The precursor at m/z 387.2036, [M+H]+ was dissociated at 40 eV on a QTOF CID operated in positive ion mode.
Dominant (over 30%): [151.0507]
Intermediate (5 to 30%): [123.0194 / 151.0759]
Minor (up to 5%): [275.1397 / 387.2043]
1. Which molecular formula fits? C20H26N4O4
2. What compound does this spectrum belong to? N-{1-[(3,5-dimethoxyphenyl)methyl]pyrrolidin-3-yl}-5H,6H,7H-pyrazolo[3,2-b][1,3]oxazine-3-carboxamide
3. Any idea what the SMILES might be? COc1cc(CN2CCC(NC(=O)c3cnn4c3OCCC4)C2)cc(OC)c1
